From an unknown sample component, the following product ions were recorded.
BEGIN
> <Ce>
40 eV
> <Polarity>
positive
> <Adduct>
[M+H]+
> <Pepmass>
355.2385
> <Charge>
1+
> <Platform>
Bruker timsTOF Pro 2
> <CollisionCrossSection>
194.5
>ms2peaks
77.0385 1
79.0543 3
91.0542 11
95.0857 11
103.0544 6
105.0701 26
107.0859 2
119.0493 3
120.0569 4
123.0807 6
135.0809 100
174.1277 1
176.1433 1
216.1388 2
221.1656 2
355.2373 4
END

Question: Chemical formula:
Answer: C22H30N2O2
Question: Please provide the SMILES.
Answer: COCc1ccc(CN2CC3CC2C3NC(=O)C23CCC(CC2)C3)cc1
Question: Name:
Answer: N-(2-{[4-(methoxymethyl)phenyl]methyl}-2-azabicyclo[2.1.1]hexan-5-yl)bicyclo[2.2.1]heptane-1-carboxamide
